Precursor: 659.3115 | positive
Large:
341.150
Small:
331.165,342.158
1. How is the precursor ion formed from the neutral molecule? [2M+Na]+
2. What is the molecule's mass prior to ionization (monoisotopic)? 318.1604
3. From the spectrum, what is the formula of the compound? C15H19FN6O
4. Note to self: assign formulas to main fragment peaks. 341.150 C15H19FN6NaO+
5. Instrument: Bruker timsTOF Pro 2
6. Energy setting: 20 eV
7. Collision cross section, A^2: 239.4
